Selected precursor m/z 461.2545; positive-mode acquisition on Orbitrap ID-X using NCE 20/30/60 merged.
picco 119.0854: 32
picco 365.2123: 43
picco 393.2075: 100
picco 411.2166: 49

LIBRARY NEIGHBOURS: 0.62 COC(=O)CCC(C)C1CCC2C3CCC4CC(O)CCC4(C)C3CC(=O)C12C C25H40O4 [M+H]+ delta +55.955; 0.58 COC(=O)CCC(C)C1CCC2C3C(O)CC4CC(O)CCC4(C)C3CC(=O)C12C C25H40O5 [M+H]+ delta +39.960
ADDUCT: [M+H-H2O]+
CANDIDATE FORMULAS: C26H38O8 (+2.3 ppm), C24H35FN4O5 (-2.8 ppm), C24H41ClF2N2OS (-3.8 ppm), C21H39ClN4O6 (+4.1 ppm); 77 CHNOPSFCl formulas within 5 ppm
FORMULA: C26H38O8
SMILES: C=C1CC2C(C)(CCC(=O)O)C(C(C)(C)O)CCC2(C)C2(C(=O)OC)C(=O)C(C)(O)C(=O)C12C
